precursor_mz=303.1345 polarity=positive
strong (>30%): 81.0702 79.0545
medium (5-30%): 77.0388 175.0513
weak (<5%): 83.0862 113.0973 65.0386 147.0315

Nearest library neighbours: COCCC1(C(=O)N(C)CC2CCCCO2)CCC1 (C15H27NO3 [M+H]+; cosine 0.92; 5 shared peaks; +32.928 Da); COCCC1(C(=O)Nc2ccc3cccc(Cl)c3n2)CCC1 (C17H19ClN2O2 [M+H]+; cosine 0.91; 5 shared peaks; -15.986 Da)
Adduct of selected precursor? [M+H]+
Formulas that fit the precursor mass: C16H18N2O4 (+1.9 ppm), C14H20F2N2OS (+2.6 ppm), C17H19FN2S (+6.4 ppm), C13H22N2O4S (-9.3 ppm); 41 CHNOPSFCl formulas within 10 ppm
Composition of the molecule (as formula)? C16H18N2O4
Q: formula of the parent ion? C16H19N2O4+
Can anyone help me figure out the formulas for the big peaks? 175.0513 C9H7N2O2+, 83.0862 C6H11+, 81.0702 C6H9+, 79.0545 C6H7+, 77.0388 C6H5+
What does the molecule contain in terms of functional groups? methoxy, benzene ring
What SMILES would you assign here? COCCC1(c2nc(-c3ccc4c(c3)OCO4)no2)CCC1
MS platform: Bruker timsTOF Pro 2
Which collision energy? 40 eV
Collision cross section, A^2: 167.5
